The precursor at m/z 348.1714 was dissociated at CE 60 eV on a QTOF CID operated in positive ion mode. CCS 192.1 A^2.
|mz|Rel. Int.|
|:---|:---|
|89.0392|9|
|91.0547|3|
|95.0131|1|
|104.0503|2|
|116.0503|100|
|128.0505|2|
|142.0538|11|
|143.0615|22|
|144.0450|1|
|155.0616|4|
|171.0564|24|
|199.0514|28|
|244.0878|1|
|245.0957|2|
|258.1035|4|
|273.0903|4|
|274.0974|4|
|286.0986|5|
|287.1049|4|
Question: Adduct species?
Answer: [M+H]+
Question: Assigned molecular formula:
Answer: C21H21N3O2
Question: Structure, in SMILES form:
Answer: CCCCc1ccc(NC(=O)c2ccc(-c3ccccn3)[nH]c2=O)cc1
